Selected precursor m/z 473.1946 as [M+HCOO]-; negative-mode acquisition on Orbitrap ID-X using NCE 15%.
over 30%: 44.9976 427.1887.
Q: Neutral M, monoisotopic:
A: 428.1961
Q: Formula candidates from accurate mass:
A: C24H24N6O2 (+0.8 ppm), C13H26F6N6O3 (-1.5 ppm), C22H29N4O3P (-3.1 ppm); 64 CHNOPSFCl formulas within 5 ppm
Q: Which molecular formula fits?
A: C24H24N6O2
Q: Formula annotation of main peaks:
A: 427.1887 C24H23N6O2-
Q: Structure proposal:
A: Cc1ccc(CNC(=O)CCc2nnc3c4cc(-c5ccc(C)c(C)c5)nn4ccn23)o1
